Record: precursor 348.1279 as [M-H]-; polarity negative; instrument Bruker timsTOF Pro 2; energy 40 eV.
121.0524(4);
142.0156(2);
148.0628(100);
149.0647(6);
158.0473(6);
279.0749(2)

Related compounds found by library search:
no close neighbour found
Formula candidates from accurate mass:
C16H17F2N5O2 (+0.4 ppm), C11H18ClF2N9 (+2.9 ppm), C11H17F6N5O (+4.1 ppm), C18H24ClN3S (-7.9 ppm); 64 CHNOPSFCl formulas within 10 ppm
Formula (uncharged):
C16H17F2N5O2
Suggested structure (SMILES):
c1(OC(F)F)c(CNc2ncnc3c2cnn3C)cccc1OCC
